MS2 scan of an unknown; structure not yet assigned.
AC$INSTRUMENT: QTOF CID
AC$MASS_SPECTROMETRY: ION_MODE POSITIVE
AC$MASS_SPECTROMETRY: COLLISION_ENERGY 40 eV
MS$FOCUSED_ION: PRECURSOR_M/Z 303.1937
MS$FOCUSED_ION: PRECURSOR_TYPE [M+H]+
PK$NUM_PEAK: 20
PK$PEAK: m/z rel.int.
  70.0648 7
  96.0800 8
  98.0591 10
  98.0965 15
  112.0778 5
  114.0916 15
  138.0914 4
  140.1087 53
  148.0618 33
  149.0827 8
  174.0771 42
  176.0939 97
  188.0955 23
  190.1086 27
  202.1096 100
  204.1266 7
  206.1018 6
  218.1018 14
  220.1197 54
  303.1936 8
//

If [M+H]+ is correct, the neutral compound is 303.1937 - 1.0073 = 302.1864 Da.
Only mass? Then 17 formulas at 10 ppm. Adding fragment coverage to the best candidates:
C12H23FN6O2 -0.8 ppm, 27%
C13H27N4O2P -2.4 ppm, 79%
C15H22N6O +3.0 ppm, 99%
C14H27ClN4O -3.0 ppm, 74%
C14H26N2O5 +7.5 ppm, 93%
Most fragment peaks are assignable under C15H22N6O, so it is kept (+3.0 ppm, RDBE 8).
The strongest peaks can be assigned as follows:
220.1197 C10H14N5O+, loss of C5H9N
202.1096 C10H12N5+, loss of C5H11NO
190.1086 C9H12N5+, loss of C6H11NO
188.0955 C9H10N5+, loss of C6H13NO
176.0939 C8H10N5+, loss of C7H13NO
174.0771 C8H8N5+, loss of C7H15NO
148.0618 C6H6N5+, loss of C9H17NO
140.1087 C8H14NO+, loss of C7H9N5
114.0916 C6H12NO+, loss of C9H11N5
With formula C15H22N6O, the structure that explains the spectrum is c1nc(NCC2CN(C3CC3)CCO2)c2ncn(CC)c2n1.
